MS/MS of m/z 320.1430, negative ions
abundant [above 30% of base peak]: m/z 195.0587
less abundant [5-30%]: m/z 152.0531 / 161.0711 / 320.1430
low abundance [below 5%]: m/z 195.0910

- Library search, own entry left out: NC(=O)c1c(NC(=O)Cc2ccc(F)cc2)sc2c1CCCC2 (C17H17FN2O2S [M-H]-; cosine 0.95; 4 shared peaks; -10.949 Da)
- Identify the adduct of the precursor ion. [M-H]-
- Which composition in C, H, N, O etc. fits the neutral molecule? C16H23N3O2S
- Please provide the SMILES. NC(=O)c1c(NC(=O)NC2CCCCC2)sc2c1CCCC2
- Which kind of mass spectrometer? Orbitrap ID-X
- CE: 20% (normalized)
